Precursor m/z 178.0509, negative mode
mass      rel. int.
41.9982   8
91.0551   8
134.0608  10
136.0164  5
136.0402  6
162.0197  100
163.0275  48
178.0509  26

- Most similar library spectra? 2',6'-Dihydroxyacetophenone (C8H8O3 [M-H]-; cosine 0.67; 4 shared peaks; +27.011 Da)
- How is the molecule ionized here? [M-H]-
- Exact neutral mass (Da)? 179.0582
- Elemental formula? C9H9NO3
- Determine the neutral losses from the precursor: CH3 (a methyl radical) to 163.0275
- Structure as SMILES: CC1NC(=O)c2cc(O)cc(O)c21
- Instrument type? Orbitrap ID-X
- Which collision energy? NCE 45%
